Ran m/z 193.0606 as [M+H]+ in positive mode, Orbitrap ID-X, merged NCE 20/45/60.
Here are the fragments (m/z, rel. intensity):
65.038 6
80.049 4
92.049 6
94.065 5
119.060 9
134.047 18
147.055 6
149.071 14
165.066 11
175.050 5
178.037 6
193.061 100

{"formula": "C9H8N2O3", "smiles": "Cn1ncc2c(O)cc(C(=O)O)cc21", "name": "4-hydroxy-1-methyl-1H-indazole-6-carboxylic acid"}
